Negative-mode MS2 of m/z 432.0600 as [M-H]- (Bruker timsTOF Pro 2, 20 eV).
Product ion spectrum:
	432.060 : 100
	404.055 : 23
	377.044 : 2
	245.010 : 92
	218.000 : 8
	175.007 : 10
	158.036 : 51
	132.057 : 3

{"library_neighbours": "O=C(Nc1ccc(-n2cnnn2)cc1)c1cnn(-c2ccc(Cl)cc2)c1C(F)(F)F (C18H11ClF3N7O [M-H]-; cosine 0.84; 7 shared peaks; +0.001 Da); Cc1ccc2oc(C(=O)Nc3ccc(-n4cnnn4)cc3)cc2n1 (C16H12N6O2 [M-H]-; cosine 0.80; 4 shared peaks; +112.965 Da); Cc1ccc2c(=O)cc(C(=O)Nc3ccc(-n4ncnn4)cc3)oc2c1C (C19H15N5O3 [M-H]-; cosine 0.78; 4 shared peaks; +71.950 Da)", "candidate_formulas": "C18H11ClF3N7O (+1.6 ppm), C18H25ClNO3PS2 (-6.8 ppm), C19H14F3N5S2 (+6.9 ppm), C18H16F5N3S2 (-7.6 ppm), C16H13ClFN9OS (+8.4 ppm); 292 CHNOPSFCl formulas within 10 ppm", "formula": "C18H11ClF3N7O", "rdbe": "15", "smiles": "O=C(Nc1cccc(-n2cnnn2)c1)c1cnn(-c2ccc(Cl)cc2)c1C(F)(F)F"}
